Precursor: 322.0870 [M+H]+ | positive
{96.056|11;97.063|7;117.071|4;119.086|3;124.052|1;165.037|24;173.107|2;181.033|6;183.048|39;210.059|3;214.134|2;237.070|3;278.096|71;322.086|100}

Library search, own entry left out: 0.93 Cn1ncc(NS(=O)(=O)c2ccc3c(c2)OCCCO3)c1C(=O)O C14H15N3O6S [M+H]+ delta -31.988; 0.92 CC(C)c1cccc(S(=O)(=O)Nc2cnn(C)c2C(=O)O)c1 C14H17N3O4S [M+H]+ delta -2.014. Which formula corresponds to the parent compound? C14H15N3O4S. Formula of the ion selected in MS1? C14H16N3O4S+. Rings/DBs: 9. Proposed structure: Cn1ncc(NS(=O)(=O)c2ccc3c(c2)CCC3)c1C(=O)O. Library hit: 4-(2,3-dihydro-1H-indene-5-sulfonamido)-1-methyl-1H-pyrazole-5-carboxylic acid. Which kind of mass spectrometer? Bruker timsTOF Pro 2. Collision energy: 20 eV.
